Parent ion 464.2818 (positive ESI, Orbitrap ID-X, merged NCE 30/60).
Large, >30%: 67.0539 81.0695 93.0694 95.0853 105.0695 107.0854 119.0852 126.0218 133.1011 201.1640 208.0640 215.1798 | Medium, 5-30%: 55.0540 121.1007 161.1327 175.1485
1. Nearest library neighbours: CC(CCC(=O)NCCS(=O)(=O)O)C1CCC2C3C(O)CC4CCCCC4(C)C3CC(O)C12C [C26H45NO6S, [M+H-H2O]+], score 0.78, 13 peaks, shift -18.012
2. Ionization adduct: [M+H-2H2O]+
3. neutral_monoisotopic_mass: 499.2968
4. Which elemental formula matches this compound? C26H45NO6S
5. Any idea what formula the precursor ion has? C26H42NO4S+
6. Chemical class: Steroids and steroid derivatives / Bile acids, alcohols and derivatives
7. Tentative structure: CC(CCC(=O)NCCS(=O)(=O)O)C1CCC2C3C(O)CC4CC(O)CCC4(C)C3CCC12C
